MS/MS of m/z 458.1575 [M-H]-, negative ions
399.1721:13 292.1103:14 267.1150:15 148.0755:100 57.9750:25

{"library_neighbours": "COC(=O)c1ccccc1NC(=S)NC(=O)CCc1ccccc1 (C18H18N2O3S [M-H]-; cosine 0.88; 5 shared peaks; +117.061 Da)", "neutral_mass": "459.1650", "candidate_formulas": "C23H29N3O3S2 (-0.6 ppm), C23H26F5NOS (-1.6 ppm), C23H32ClF2NS2 (+3.3 ppm), C14H28F2N7O4PS (+4.1 ppm), C17H25F4N3O7 (+4.2 ppm); 110 CHNOPSFCl formulas within 5 ppm", "formula": "C23H29N3O3S2", "precursor_ion": "C23H28N3O3S2-", "groups": "amide; aniline nitrogen; sulfonamide; benzene ring", "smiles": "CN(C1CCCCC1)S(=O)(=O)c1ccc(NC(=S)NC(=O)CCc2ccccc2)cc1", "instrument": "Orbitrap ID-X", "collision_energy": "NCE 20%"}
